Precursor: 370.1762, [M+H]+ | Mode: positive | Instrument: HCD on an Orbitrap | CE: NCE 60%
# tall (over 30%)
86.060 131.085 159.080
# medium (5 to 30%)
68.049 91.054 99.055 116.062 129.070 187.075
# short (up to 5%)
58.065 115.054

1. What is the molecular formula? C20H23N3O4
2. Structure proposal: CCc1nnc(C2CC(O)CN2C(=O)Cc2coc3cc(C)c(C)cc23)o1
